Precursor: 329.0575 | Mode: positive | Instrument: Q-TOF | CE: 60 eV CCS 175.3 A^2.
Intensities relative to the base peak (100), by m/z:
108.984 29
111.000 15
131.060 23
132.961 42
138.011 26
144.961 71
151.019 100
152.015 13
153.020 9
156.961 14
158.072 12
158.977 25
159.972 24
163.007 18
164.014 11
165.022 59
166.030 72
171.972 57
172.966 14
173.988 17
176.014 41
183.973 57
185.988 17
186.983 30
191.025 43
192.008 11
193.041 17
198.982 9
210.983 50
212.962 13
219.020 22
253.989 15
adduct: [M+H]+
formula: C13H14Cl2N4O2
groups: alcohol; urea; benzene ring; pyrazole; aryl chloride
smiles: O=C(NCCCO)Nc1ccn(-c2ccc(Cl)cc2Cl)n1
